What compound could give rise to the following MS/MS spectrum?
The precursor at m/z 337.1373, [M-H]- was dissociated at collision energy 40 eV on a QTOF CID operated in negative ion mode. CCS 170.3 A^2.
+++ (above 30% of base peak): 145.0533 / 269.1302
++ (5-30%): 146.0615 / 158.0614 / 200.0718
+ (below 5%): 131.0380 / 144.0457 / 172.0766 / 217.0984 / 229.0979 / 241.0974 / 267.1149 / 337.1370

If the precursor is [M-H]-, then M = 337.1373 + 1.0073 = 338.1446 Da.
Mass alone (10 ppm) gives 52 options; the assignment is C17H20F2N2O3, error +1.1 ppm, RDBE 8.
Can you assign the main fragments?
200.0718 C12H10NO2-, loss of C5H9F2NO
158.0614 C10H8NO-, loss of C7H11F2NO2
146.0615 C9H8NO-, loss of C8H11F2NO2
145.0533 C9H7NO-, loss of C8H12F2NO2
Substructure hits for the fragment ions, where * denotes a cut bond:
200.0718 *C(=O)CCCc1ccc2c(c1)CC(=O)N2
158.0614 *CCc1ccc2c(c1)CC(=O)N2
146.0615 *Cc1ccc2c(c1)CC(=O)N2
145.0533 *Cc1ccc2c(c1)CC(=O)N2
The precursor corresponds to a C17H20F2N2O3 species with structure O=C1Cc2cc(CCCC(=O)N3CCC(OC(F)F)C3)ccc2N1.
